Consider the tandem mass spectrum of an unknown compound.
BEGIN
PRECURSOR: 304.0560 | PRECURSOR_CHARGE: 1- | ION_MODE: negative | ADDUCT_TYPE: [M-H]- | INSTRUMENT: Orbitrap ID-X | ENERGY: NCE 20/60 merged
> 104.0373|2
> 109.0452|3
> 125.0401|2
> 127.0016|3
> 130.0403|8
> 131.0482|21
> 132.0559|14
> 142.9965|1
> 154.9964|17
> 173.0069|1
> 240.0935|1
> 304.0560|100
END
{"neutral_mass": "305.0634", "precursor_ion": "C14H11FN3O2S-", "fragments": "132.0559 C7H6N3-, 131.0482 C7H5N3-, 130.0403 C7H4N3-", "formula": "C14H12FN3O2S", "rdbe": "10", "groups": "aniline nitrogen, sulfonamide, benzene ring, pyridine, pyrazole, aryl fluoride", "smiles": "Cc1cc(F)ccc1S(=O)(=O)Nc1ccn2nccc2c1"}
